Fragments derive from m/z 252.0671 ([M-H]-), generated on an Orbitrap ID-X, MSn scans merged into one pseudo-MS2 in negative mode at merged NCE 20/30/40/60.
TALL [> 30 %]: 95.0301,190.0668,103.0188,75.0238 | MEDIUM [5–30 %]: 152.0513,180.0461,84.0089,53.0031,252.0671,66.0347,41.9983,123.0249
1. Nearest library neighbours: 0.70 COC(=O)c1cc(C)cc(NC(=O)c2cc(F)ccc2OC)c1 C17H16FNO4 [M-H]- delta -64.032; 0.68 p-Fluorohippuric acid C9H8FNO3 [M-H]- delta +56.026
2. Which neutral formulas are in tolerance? C8H17ClN3O2P (-1.2 ppm), C6H13FN5O3P (+1.5 ppm), C9H17Cl2N3O (-1.9 ppm), C12H12FNO4 (-2.6 ppm), C7H15N3O5S (+4.5 ppm); 11 CHNOPSFCl formulas within 5 ppm
3. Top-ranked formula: C12H12FNO4
4. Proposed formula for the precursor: C12H11FNO4-
5. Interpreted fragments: 190.0668 C11H9FNO-, 103.0188 C7H3O-, 95.0301 C6H4F-
6. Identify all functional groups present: carboxylic acid; amide; alcohol; benzene ring; pyrrolidine; aryl fluoride
7. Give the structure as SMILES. c1cc(F)ccc1C(=O)N1CC(O)CC1C(=O)O
